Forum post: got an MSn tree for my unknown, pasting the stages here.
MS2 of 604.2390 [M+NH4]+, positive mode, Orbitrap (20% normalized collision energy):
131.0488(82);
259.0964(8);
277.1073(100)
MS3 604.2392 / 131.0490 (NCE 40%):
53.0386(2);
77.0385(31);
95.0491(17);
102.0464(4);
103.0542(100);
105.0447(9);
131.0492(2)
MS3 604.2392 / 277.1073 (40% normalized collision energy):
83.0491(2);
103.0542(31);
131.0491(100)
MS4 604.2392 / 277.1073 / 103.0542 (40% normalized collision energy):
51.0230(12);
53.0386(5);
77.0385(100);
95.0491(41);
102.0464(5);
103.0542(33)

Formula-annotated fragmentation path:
C30H38NO12+, minus C21H31NO11 gives C9H7O+
C30H38NO12+, minus C15H21NO7 gives C15H17O5+, minus C7H10O5 gives C8H7+
Q: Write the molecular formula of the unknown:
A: C30H34O12
Q: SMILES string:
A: CC1OC(OCC2OC(OC(=O)C=Cc3ccccc3)C(O)C(O)C2O)C(O)C(OC(=O)C=Cc2ccccc2)C1O
